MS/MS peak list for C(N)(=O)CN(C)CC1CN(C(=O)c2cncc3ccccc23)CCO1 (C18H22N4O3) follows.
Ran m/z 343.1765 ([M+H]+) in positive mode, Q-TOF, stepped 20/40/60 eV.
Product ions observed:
#	M/Z	height %	label
1	77.039	3	C6H5+
2	101.039	6
3	127.087	8	C6H11N2O+
4	128.050	81	C9H6N+
5	156.045	57	C10H6NO+
6	255.114	4	C15H15N2O2+
7	298.155	21	C17H20N3O2+
8	343.177	100	C18H23N4O3+
CCS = 177.5
